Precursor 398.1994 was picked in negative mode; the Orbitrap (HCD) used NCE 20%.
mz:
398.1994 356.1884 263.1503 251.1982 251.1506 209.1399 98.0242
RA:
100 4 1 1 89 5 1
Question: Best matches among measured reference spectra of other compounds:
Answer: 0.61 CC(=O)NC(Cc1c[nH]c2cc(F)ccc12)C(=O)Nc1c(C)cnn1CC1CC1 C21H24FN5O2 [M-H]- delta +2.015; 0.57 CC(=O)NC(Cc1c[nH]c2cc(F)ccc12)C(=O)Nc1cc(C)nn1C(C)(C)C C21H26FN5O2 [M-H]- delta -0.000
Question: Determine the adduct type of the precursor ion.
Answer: [M-H]-
Question: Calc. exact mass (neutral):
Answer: 399.2071
Question: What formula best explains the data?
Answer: C21H26FN5O2
Question: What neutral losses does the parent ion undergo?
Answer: C2H2O (ketene) to 356.1884
Question: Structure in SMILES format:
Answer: CC(=O)NC(Cc1c[nH]c2cc(F)ccc12)C(=O)Nc1cc(CC(C)(C)C)[nH]n1
